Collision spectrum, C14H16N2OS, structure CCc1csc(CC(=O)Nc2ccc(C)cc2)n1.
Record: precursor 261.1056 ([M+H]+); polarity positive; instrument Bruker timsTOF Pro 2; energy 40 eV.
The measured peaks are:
strong (>30%): 126.0377 [C6H8NS+]
medium (5-30%): 85.0114 86.0190 93.0580 [C6H7N+] 99.0269 108.0815 [C7H10N+] 154.0325 [C7H8NOS+]
weak (<5%): 70.9958 91.0548 [C7H7+] 97.0114 [C5H5S+] 106.0659 [C7H8N+] 134.0605 [C8H8NO+]
